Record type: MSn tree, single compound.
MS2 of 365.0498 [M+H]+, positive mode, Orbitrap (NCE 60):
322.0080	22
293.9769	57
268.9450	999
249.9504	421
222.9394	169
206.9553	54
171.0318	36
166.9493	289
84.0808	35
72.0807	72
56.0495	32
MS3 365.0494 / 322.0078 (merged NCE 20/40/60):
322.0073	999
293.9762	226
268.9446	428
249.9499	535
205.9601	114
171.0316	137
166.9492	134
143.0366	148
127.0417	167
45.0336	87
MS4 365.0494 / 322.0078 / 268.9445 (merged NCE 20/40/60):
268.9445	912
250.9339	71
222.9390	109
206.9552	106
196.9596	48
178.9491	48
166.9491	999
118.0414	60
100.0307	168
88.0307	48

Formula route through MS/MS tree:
C16H18BrN2O3+, minus C2H5N gives C14H13BrNO3+
Q: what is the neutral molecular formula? C16H17BrN2O3. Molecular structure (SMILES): CCN1CCN(C(=O)c2cc3cc(Br)ccc3oc2=O)CC1.
